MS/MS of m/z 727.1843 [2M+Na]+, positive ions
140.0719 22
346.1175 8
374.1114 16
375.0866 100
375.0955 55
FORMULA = C18H16N4O2S
INSTRUMENT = Bruker timsTOF Pro 2
COLLISION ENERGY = 40 eV
CCS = 247.5
